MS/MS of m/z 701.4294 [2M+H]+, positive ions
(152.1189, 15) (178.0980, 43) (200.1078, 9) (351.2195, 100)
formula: C21H26N4O
smiles: [nH]1nccc1C1CCN(C(=O)c2cc3ccc(C(C)(C)C)cc3[nH]2)CC1
instrument: Bruker timsTOF Pro 2
collision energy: 40 eV
ccs: 266.4
